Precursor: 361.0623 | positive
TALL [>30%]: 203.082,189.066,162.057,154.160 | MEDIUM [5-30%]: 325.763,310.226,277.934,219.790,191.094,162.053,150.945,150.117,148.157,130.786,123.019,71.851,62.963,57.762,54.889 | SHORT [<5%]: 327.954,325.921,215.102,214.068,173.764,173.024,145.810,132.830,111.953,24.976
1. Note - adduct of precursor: [M+H]+
2. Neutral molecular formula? C14H17ClN2O5S
3. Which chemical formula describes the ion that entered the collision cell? C14H18ClN2O5S+
4. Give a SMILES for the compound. CS(=O)(=O)N1CCC(C(=O)Nc2ccc(Cl)c(C(=O)O)c2)CC1
5. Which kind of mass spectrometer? Bruker timsTOF Pro 2
6. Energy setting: 40 eV
7. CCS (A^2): 194.9
